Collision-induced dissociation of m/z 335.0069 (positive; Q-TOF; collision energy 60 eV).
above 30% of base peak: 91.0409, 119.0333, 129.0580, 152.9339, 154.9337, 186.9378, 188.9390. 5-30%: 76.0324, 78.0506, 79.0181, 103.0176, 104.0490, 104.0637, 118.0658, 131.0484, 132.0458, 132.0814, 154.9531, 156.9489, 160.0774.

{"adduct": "[M+H]+", "formula": "C11H15BrN2O3S", "smiles": "Brc1ccc(C(=O)N(CC)CC)cc1S(N)(=O)=O"}
